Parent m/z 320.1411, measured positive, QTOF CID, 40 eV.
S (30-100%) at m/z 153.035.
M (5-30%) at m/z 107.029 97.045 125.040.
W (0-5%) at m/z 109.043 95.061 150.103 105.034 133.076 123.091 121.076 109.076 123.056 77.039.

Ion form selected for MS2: [M+H]+
Write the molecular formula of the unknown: C16H18FN3O3
Are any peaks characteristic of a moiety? 105.034 = benzoyl
Proper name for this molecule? 3-fluoro-4-(hydroxymethyl)-N-[(2R,3S)-2-(1-methyl-1H-pyrazol-4-yl)oxolan-3-yl]benzamide
Connectivity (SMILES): Cn1cc(C2OCCC2NC(=O)c2ccc(CO)c(F)c2)cn1
